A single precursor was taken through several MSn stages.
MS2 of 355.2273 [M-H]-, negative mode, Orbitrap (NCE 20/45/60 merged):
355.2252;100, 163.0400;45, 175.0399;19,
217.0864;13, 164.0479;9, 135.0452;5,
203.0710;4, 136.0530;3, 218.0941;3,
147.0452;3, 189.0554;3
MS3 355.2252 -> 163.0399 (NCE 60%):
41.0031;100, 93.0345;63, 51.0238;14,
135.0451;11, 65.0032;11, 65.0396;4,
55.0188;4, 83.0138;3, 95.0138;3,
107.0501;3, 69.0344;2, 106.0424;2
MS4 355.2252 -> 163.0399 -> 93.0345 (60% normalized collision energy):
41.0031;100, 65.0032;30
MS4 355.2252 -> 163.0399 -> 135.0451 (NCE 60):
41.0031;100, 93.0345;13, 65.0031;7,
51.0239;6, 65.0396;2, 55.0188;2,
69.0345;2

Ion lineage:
C23H31O3- -(C14H24)-> C9H7O3- -(C3H2O2)-> C6H5O-
C23H31O3- -(C14H24)-> C9H7O3- -(CO)-> C8H7O2-
1. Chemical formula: C23H32O3
2. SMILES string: CC(C)=CCCC(C)=CCCC(C)=CCc1c(O)cc(C)c(C=O)c1O
3. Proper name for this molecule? Ilicicolin B
4. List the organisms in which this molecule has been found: Neonectria coccinea, Nectria selenosporii, Albatrellus ovinus
